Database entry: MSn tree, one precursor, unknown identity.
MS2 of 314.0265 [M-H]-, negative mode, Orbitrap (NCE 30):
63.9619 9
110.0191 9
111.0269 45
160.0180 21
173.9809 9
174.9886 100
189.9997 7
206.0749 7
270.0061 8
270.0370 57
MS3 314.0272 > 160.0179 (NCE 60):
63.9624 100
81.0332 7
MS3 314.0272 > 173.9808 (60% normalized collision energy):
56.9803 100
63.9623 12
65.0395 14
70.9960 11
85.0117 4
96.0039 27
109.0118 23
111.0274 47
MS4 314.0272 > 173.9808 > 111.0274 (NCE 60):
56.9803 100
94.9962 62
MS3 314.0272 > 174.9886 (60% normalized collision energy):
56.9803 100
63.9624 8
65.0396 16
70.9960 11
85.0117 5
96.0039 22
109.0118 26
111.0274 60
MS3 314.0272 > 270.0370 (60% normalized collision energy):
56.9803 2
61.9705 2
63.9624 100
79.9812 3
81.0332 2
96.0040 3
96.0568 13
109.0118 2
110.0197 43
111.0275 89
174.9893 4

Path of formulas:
C11H12N3O4S2- -(C7H6O2S)-> C4H6N3O2S-
C11H12N3O4S2- -(C5H5N3O2)-> C6H7O2S2-
C11H12N3O4S2- -(CO2)-> C10H12N3O2S2-
1. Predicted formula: C11H13N3O4S2
2. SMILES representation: Cc1cc(S(=O)(=O)Nc2cnn(CC(=O)O)c2)c(C)s1
